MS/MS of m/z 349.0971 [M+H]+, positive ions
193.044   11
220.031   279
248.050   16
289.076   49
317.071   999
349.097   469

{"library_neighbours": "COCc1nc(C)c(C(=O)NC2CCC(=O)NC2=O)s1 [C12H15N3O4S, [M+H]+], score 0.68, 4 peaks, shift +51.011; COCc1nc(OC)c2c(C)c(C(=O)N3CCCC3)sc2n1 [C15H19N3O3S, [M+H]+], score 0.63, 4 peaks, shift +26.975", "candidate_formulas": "C15H16N4O4S (+1.7 ppm), C12H22F2O5S2 (+6.2 ppm), C17H20ClF3S (-8.1 ppm); 107 CHNOPSFCl formulas within 10 ppm", "formula": "C15H16N4O4S", "neutral_losses": "CH4O (methanol) to 317.071", "smiles": "COCc1nc(OC)c2c(C)c(C(=O)Nc3conc3C)sc2n1", "name": "4-methoxy-2-(methoxymethyl)-5-methyl-N-(3-methyl-1,2-oxazol-4-yl)thieno[2,3-d]pyrimidine-6-carboxamide", "instrument": "Bruker timsTOF Pro 2", "collision_energy": "20 eV", "ccs": "184.4"}
